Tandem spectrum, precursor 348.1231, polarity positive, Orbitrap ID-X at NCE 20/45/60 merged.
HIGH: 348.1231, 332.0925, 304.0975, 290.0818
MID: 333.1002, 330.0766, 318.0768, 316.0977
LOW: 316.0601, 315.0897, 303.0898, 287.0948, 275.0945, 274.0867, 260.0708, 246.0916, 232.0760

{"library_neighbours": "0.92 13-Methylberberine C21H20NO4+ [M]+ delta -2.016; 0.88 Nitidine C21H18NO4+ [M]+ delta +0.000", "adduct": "[M]+", "formula": "C21H18NO4+", "smiles": "COc1ccc2c(c[n+](C)c3c4cc5c(cc4ccc23)OCO5)c1OC", "name": "chelerythrine", "main_family": "Papaveraceae"}
